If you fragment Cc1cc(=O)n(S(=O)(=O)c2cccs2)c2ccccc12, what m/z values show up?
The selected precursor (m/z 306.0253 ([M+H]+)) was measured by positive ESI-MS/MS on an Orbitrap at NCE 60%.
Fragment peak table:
# dominant (> 30 %)
146.957 [C4H3O2S2+]; 98.990
# intermediate (5–30 %)
159.068 [C10H9NO+]; 130.065 [C9H8N+]; 82.995 [C4H3S+]; 70.995; 55.018; 44.979
# minor (≤ 5 %)
131.073 [C9H9N+]; 90.967
